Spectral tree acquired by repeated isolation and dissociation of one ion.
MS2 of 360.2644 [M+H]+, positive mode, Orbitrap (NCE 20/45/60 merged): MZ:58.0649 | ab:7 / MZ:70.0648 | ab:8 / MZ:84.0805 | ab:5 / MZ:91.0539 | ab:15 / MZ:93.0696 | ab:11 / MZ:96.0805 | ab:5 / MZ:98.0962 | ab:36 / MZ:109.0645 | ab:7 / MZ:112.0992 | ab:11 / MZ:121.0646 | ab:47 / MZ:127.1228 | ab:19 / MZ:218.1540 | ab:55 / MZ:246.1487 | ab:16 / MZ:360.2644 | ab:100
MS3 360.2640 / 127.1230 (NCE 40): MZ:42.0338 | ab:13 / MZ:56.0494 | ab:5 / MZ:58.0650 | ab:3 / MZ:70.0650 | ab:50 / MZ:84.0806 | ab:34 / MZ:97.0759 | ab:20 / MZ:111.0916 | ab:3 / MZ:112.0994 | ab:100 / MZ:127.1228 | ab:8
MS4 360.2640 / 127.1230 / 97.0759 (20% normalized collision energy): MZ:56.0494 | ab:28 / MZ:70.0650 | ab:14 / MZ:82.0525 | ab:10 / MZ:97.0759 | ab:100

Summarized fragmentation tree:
C21H34N3O2+, minus C14H19NO2 gives C7H15N2+, minus C2H6 gives C5H9N2+
Formula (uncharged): C21H33N3O2
Top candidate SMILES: Cc1ccccc1OCC(=O)N1CCC(CN2CCN(C)CC2C)CC1
